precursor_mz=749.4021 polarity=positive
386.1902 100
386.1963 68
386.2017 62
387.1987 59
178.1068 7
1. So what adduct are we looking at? [2M+Na]+
2. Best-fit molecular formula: C21H25N5O
3. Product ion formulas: 386.1963 C21H25N5NaO+
4. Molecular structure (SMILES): Cc1cc(C(=O)N(C2CC2)C(C)c2ccccn2)c2cnn(C(C)C)c2n1
5. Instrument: Bruker timsTOF Pro 2
6. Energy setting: 60 eV
7. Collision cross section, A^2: 275.1
